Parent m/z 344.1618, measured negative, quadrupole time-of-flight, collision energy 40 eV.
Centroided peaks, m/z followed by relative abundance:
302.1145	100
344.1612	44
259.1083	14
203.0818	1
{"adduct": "[M-H]-", "formula": "C18H23N3O4", "precursor_ion": "C18H22N3O4-", "fragments": "302.1145 C15H16N3O4-; 259.1083 C14H15N2O3-", "smiles": "O1CCN(C(=O)c2ccc3c(=O)n(C(C)C)c(=O)[nH]c3c2)CC1CC"}
